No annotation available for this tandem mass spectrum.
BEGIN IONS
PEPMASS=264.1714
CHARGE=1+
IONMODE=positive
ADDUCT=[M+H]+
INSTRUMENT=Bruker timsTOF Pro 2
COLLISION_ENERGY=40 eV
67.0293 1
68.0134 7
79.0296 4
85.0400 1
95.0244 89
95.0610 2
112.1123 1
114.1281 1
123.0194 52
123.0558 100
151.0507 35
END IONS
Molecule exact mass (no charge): 263.1634. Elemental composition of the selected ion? C14H22N3O2+. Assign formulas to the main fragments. 151.0507 C7H7N2O2+, 123.0558 C6H7N2O+, 123.0194 C5H3N2O2+, 95.0244 C4H3N2O+, 79.0296 C4H3N2+, 68.0134 C3H2NO+. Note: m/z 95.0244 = C4H3N2O+. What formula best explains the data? C14H21N3O2. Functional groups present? amide. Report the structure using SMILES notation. n1cc(C(=O)N2CCCCC(C)C2)ncc1OCC.
